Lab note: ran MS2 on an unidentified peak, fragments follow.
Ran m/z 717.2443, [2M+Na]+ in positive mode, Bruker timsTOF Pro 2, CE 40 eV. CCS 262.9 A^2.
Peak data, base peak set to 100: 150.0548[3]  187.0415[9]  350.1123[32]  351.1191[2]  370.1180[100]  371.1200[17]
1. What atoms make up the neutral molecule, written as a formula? C17H18FN3O4
2. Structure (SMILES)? COC1(c2nnc(COc3ccc4[nH]c(C)cc4c3F)o2)CCOC1
